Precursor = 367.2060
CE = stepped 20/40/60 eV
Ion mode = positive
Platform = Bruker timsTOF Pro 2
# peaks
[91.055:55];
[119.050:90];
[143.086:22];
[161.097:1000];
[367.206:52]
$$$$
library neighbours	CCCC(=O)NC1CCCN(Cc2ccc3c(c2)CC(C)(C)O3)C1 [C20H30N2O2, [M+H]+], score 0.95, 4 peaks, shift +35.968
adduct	[M+H]+
candidate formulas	C14H25F3N6O2 (-1.1 ppm), C19H30N2O3S (+2.8 ppm), C19H30F4S (-4.7 ppm), C13H31N6O2PS (+5.6 ppm); 48 CHNOPSFCl formulas within 10 ppm
formula	C19H30N2O3S
groups	sulfone, secondary amine, tertiary amine, benzene ring, piperidine
smiles	CC1(C)Cc2cc(CNC3CCN(CCS(C)(=O)=O)CC3)ccc2O1
